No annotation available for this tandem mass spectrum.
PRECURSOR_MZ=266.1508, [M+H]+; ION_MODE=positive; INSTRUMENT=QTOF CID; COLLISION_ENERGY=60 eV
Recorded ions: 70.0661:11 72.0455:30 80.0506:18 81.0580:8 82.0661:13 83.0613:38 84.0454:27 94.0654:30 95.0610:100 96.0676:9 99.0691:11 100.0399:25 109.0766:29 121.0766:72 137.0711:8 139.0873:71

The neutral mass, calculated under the [M+H]+ assumption, is 266.1508 - 1.0073 = 265.1435 Da.
Formula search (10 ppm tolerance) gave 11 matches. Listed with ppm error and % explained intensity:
C13H19N3O3 +3.3 ppm, 67%
C11H16FN7 -6.0 ppm, 48%
C7H20N7O2P +7.2 ppm, 58%
Given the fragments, C13H19N3O3 is the most plausible formula (+3.3 ppm; RDBE 6).
Product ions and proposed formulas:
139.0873 C7H11N2O+, loss of C6H9NO2
121.0766 C7H9N2+, loss of C6H11NO3
109.0766 C6H9N2+, loss of C7H11NO3
95.0610 C5H7N2+, loss of C8H13NO3
94.0654 C6H8N+, loss of C7H12N2O3
83.0613 C4H7N2+, loss of C9H13NO3
72.0455 C3H6NO+, loss of C10H14N2O2
Fragment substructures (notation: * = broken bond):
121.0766 *CC(*)Cn1cc(C)cn1
109.0766 *C(*)Cn1cc(C)cn1
95.0610 *Cn1cc(C)cn1
83.0613 *n1cc(C)cn1
Best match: Cc1cnn(CC2CN(C3CCOC3=O)CCO2)c1 [C13H19N3O3]
